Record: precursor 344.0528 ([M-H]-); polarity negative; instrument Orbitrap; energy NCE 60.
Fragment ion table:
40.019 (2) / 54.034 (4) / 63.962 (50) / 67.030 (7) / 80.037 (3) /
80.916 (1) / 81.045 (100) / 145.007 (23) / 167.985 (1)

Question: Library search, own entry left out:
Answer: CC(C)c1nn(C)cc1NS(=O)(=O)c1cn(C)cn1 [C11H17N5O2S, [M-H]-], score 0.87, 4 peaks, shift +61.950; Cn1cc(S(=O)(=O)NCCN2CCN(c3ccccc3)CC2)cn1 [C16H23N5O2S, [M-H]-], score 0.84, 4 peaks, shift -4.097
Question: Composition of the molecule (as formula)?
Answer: C13H13F2N3O4S
Question: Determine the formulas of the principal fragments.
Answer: 81.045 C4H5N2-, 67.030 C3H3N2-, 63.962 O2S-
Question: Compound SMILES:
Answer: CN(C(C(=O)O)c1c(F)cccc1F)S(=O)(=O)c1cn(C)cn1
